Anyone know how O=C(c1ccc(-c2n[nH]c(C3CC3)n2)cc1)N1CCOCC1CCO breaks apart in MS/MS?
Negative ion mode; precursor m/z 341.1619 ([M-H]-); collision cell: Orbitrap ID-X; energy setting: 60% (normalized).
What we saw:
strong (>30%): 184.087 [C11H10N3-] 183.079 [C11H9N3-]
medium (5-30%): 265.109 [C15H13N4O-] 253.109 [C14H13N4O-] 239.093 [C13H11N4O-] 228.077 [C12H10N3O2-] 223.098 [C13H11N4-] 212.082 [C12H10N3O-] 197.095 186.066 [C10H8N3O-] 57.034 [C3H5O-]
weak (<5%): 271.119 [C14H15N4O2-] 237.114 [C14H13N4-] 226.098 [C13H12N3O-] 209.082 [C12H9N4-] 41.998 [CNO-]
